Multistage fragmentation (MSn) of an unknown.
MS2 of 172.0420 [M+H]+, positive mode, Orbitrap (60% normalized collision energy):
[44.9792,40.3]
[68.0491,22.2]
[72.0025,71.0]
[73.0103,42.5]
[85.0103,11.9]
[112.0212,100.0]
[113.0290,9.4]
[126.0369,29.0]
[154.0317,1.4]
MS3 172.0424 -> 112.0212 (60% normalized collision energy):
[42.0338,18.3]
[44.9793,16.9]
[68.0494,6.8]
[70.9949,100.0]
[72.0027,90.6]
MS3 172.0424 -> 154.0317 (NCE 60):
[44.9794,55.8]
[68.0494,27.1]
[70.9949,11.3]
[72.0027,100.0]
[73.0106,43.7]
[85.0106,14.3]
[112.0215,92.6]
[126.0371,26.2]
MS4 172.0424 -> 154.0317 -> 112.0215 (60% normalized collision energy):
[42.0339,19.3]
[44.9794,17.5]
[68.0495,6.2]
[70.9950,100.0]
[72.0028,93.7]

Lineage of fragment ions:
C7H10NO2S+ -(C2H4O2)-> C5H6NS+
C7H10NO2S+ -(H2O)-> C7H8NOS+ -(C2H2O)-> C5H6NS+
Formula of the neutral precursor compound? C7H9NO2S. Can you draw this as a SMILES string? Cc1csc(CCC(=O)O)n1.
